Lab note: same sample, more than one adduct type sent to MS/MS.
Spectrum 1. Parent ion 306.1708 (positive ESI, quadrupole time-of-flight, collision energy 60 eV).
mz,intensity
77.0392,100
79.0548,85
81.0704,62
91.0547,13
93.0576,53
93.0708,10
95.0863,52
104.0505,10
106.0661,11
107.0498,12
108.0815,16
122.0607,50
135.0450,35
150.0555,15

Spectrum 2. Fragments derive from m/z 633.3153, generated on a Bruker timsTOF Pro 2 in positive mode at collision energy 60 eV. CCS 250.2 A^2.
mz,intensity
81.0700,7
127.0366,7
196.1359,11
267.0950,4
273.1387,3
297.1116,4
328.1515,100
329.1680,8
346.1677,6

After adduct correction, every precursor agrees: 305.1635 from 306.1708 as [M+H]+; 305.1630 from 633.3153 as [2M+Na]+.
{"formula": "C17H23NO4", "fragments": "from the [2M+Na]+ precursor, 328.1515 C17H23NNaO4+, 81.0700 C6H9+", "smiles": "OC(=O)c1ccc(NC(=O)CC2CCCC(OC)C2)cc1C", "name": "4-[2-(3-methoxycyclohexyl)acetamido]-2-methylbenzoic acid"}
